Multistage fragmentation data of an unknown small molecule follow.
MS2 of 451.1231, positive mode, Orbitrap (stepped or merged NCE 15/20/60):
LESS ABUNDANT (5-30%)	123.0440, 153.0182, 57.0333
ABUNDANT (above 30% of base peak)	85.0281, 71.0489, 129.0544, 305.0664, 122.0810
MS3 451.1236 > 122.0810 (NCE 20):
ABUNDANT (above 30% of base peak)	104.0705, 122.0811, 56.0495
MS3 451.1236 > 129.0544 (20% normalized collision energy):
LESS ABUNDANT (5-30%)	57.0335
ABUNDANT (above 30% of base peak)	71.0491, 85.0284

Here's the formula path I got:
C21H23O11+ -(C15H14O8)-> C6H9O3+
Adduct: [M+H]+
Formula: C21H22O11
Np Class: Shikimates and Phenylpropanoids / Flavonoids
Smiles: c12cc(O)cc(O)c1C(=O)C(OC1OC(C)C(O)C(O)C1O)C(c1ccc(O)c(O)c1)O2
Name: Astilbin
